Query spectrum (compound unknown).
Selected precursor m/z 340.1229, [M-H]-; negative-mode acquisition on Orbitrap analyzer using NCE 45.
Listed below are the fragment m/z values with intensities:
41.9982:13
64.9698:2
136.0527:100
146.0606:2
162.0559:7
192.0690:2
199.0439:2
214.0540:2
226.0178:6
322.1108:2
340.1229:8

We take [M-H]-, so the intact neutral weighs 340.1229 + 1.0073 = 341.1302 Da.
formula_candidates=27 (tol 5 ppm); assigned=C16H23NO5S; error=+1.4 ppm; rdbe=6
Identify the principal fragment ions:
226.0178 C9H8NO4S-, loss of C7H14O
41.9982 CNO-, loss of C15H22O4S; cyanate
What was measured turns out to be COc1ccc(S(=O)(=O)NC(=O)C2CCCOCC2)c(C)c1C, i.e. C16H23NO5S.
